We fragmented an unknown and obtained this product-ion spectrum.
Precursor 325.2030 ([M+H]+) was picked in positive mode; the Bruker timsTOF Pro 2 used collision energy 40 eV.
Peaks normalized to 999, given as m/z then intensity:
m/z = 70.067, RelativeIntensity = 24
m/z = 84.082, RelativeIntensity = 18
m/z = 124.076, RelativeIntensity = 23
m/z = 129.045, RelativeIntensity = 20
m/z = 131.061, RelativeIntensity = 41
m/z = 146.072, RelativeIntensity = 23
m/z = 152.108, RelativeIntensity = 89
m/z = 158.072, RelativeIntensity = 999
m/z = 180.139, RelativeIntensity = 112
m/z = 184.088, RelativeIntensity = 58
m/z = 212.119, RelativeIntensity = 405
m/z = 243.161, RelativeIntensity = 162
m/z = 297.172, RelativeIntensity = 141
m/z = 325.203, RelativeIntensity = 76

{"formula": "C19H24N4O", "groups": "amide; aniline nitrogen; benzene ring; piperidine; pyrimidine", "smiles": "c1(N2CCC(N(C)C(=O)C3CCC3)CC2)ncnc2ccccc12", "name": "N-methyl-N-[1-(quinazolin-4-yl)piperidin-4-yl]cyclobutanecarboxamide"}
